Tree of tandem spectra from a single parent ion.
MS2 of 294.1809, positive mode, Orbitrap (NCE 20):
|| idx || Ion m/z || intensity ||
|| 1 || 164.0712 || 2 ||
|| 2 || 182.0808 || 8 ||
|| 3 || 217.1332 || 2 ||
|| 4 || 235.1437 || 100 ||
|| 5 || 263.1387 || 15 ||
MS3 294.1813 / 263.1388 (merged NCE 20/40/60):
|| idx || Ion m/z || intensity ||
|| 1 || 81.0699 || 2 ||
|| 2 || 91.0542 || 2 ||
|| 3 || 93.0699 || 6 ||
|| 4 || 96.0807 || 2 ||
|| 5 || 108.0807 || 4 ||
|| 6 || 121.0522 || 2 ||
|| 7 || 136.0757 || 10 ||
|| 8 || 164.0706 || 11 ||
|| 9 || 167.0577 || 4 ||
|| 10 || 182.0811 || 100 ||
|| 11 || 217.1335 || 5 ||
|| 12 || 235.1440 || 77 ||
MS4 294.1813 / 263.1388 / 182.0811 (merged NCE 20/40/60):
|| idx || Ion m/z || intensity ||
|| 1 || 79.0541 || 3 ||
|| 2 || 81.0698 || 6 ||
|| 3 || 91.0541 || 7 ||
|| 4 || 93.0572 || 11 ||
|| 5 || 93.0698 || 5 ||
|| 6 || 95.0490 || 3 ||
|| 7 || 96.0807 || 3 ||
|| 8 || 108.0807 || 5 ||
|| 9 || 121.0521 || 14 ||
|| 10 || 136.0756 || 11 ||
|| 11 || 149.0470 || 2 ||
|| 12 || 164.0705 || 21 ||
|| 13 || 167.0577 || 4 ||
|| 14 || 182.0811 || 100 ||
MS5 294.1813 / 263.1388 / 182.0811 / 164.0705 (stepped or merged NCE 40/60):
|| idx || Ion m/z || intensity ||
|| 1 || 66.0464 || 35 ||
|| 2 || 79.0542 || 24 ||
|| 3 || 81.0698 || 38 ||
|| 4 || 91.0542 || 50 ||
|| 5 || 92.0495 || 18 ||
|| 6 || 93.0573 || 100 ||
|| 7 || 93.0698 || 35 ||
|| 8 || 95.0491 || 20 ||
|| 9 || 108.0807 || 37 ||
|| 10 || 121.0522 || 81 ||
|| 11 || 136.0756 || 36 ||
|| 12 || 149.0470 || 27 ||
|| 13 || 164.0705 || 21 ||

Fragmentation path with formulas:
C15H24N3O3+, minus CH5N gives C14H19N2O3+
adduct	[M+H]+
formula	C15H23N3O3
smiles	CNC(=O)C(NC(=O)c1ccc(C(C)C)[nH]c1=O)C(C)C
name	(2S)-N,3-dimethyl-2-{[2-oxo-6-(propan-2-yl)-1,2-dihydropyridin-3-yl]formamido}butanamide
